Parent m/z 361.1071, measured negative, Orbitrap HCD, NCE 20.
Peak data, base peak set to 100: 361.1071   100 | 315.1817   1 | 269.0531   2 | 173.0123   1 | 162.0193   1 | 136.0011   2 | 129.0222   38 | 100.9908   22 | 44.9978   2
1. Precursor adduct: [M-H]-
2. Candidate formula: C17H19ClN4O3
3. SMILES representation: CCn1ncc(Cl)c1C(=O)Nc1ccc(C(=O)N2CCOCC2)cc1
